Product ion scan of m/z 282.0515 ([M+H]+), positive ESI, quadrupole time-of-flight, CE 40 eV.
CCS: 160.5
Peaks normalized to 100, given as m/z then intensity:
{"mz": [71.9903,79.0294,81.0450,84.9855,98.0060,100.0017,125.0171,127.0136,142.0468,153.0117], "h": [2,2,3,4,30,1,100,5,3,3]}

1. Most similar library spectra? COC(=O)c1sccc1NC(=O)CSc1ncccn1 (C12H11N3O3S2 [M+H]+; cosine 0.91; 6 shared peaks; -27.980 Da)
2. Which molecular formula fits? C12H9F2N3OS
3. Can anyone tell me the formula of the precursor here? C12H10F2N3OS+
4. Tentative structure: O=C(CSc1ncccn1)Nc1ccc(F)c(F)c1
5. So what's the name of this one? N-(3,4-difluorophenyl)-2-(pyrimidin-2-ylsulfanyl)acetamide
